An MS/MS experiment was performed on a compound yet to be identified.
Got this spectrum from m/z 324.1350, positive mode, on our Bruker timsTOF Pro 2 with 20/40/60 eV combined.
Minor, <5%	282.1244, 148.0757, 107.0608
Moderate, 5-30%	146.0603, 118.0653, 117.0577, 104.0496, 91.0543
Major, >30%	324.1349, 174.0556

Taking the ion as [M+H]+, the neutral mass is 324.1350 - 1.0073 = 323.1277 Da.
Only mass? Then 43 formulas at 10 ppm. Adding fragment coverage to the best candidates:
C11H17N9OS +0.1 ppm, 100%
C15H18FN3O4 -1.3 ppm, 100%
C18H17N3O3 +2.3 ppm, 100%
Candidate C18H17N3O3 preferred (+2.3 ppm, RDBE 12); candidates such as C11H17N9OS achieve the same coverage only with more heteroatom kinds.
Fragment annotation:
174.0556 C10H8NO2+, loss of C8H10N2O
148.0757 C9H10NO+, loss of C9H8N2O2
146.0603 C9H8NO+, loss of C9H10N2O2
118.0653 C8H8N+, loss of C10H10N2O3
117.0577 C8H7N+, loss of C10H11N2O3
104.0496 C7H6N+, loss of C11H12N2O3
91.0543 C7H7+, loss of C11H11N3O3; benzyl/tropylium
Parts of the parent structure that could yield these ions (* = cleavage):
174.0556 *C(=O)c1ccc2c(c1)CCC(=O)N2
148.0757 *c1ccc2c(c1)CCC(=O)N2
146.0603 *c1ccc2c(c1)CCC(=O)N2
Answer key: N-(4-acetamidophenyl)-2-oxo-1,2,3,4-tetrahydroquinoline-6-carboxamide (C18H17N3O3); SMILES CC(=O)Nc1ccc(NC(=O)c2ccc3c(c2)CCC(=O)N3)cc1
